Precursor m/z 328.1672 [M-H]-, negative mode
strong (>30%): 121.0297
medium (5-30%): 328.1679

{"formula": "C18H23N3O3", "groups": "amide; phenol; benzene ring; pyrazole", "smiles": "CCC(C)n1ncc(C(=O)N2CCOc3cc(O)ccc3C2)c1C", "instrument": "Bruker timsTOF Pro 2", "collision_energy": "20 eV", "ccs": "181.7"}
